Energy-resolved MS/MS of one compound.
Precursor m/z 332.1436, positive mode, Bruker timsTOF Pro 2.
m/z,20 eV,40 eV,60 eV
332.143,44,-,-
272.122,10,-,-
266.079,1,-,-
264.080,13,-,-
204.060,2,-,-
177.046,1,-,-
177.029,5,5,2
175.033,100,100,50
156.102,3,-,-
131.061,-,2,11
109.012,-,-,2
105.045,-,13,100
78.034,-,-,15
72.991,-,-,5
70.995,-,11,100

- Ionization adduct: [M+H]+
- Which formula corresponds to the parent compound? C17H21N3O2S
- SMILES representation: s1cc(CN(CC(=O)OC)C2CCCC2)nc1-c1ccccn1
